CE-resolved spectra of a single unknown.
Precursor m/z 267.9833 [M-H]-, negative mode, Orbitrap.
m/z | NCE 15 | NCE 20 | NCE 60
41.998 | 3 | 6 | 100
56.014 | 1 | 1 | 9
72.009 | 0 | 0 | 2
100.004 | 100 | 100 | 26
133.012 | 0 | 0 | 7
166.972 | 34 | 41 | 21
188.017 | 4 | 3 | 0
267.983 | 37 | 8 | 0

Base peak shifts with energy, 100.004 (C3H2NO3-) first, then 41.998 (CNO-) at the top of the ramp.
- So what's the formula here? C11H8ClNO3S
- Translate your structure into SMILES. O=C(O)CNC(=O)c1sc2ccccc2c1Cl
